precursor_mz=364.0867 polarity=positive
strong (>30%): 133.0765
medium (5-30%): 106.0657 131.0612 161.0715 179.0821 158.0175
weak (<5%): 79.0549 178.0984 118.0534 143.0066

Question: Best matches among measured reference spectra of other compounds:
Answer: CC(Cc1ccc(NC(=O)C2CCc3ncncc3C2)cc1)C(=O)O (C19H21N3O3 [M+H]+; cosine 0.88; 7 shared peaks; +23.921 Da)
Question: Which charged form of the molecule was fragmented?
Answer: [M+H]+
Question: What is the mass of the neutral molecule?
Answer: 363.0786
Question: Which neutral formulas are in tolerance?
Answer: C10H15ClFN9OS (+0.4 ppm), C13H16F3N5S2 (-1.4 ppm), C17H15ClFN3O3 (+2.3 ppm), C12H24Cl2NO5P (+6.9 ppm); 114 CHNOPSFCl formulas within 10 ppm
Question: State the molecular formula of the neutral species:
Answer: C17H15ClFN3O3
Question: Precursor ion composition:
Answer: C17H16ClFN3O3+
Question: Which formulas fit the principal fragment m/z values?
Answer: 161.0715 C9H9N2O+, 158.0175 C7H6ClFN+, 133.0765 C8H9N2+
Question: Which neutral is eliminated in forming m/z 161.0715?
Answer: C8H7ClFNO2
Question: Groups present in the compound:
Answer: carboxylic acid, amide, benzene ring, pyrimidine, aryl fluoride, aryl chloride
Question: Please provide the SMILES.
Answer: O=C(NC(C(=O)O)c1ccc(Cl)c(F)c1)C1CCc2ncncc2C1
Question: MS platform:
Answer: Bruker timsTOF Pro 2
Question: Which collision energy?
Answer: 40 eV
Question: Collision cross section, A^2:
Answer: 184.8
